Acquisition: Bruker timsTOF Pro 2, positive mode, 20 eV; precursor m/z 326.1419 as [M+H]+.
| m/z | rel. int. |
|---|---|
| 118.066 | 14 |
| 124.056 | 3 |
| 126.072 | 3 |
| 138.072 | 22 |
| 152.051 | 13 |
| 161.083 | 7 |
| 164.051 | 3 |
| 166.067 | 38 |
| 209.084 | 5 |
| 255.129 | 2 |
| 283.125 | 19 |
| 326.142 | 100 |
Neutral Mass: 325.1339
Precursor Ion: C17H17FN5O+
Fragments: 166.067 C9H9FNO+; 161.083 C8H9N4+; 152.051 C8H7FNO+; 138.072 C8H9FN+; 118.066 C8H8N+
Formula: C17H16FN5O
Rdbe: 12
Groups: amide; benzene ring; aryl fluoride
Smiles: Cc1ccc(NC(=O)Cn2nnc(-c3ccccc3C)n2)cc1F
